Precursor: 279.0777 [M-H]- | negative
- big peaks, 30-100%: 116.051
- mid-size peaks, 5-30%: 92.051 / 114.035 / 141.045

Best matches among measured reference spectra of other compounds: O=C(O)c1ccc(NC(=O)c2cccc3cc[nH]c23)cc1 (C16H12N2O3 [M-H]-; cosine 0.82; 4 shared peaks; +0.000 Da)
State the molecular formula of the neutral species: C16H12N2O3
Label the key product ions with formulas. 116.051 C8H6N-; 114.035 C8H4N-; 92.051 C6H6N-
Structure, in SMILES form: O=C(O)c1cccc(NC(=O)c2cccc3cc[nH]c23)c1
Proposed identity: 3-(1H-indole-7-amido)benzoic acid
MS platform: Bruker timsTOF Pro 2
Collision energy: 60 eV
Collision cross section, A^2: 163.1
